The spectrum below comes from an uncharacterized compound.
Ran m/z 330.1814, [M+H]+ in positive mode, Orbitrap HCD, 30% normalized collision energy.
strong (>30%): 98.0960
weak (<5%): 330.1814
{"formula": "C18H23N3O3", "smiles": "CCOC(=O)c1[nH]c2ccccc2c1NC(=O)CN1CCCCC1"}
